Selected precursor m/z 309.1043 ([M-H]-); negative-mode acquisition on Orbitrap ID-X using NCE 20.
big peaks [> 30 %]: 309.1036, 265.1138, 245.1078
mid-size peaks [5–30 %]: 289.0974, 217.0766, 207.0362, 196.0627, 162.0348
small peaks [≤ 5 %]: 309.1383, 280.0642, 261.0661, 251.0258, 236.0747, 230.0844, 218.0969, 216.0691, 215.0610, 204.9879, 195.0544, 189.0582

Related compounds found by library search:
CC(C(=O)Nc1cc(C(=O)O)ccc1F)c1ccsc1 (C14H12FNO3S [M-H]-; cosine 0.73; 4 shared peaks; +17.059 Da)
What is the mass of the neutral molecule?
310.1129
Anyone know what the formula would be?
C15H16F2N2O3
Assigned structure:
CCCNc1c(F)cc2c(=O)c(C(=O)O)cn(CC)c2c1F
